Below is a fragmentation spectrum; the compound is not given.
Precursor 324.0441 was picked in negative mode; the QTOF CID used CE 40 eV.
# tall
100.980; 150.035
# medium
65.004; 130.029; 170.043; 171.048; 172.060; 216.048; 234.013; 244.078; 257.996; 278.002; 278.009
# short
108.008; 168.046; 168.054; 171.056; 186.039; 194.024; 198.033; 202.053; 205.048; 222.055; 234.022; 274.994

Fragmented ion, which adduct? [M-H]-. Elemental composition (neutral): C15H13ClFNO4. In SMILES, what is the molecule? CCOC(=O)c1ccc(F)c(C)c1NC(=O)c1ccoc1Cl.
